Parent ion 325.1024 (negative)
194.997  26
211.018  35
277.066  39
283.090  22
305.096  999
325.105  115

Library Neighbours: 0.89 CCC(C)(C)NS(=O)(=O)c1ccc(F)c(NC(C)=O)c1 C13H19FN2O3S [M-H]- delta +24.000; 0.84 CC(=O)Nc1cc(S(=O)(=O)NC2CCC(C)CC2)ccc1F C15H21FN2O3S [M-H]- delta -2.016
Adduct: [M-H]-
Neutral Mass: 326.1100
Formula: C15H19FN2O3S
Precursor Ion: C15H18FN2O3S-
Fragments: 305.096 C15H17N2O3S-, 277.066 C13H13N2O3S-, 211.018 C8H7N2O3S-
Neutral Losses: FH (hydrogen fluoride) to 305.096
Rdbe: 7
Smiles: CC(=O)Nc1cc(S(=O)(=O)NC2CC2C2CCC2)ccc1F
Instrument: Bruker timsTOF Pro 2
Collision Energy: 20 eV
Ccs: 180.6
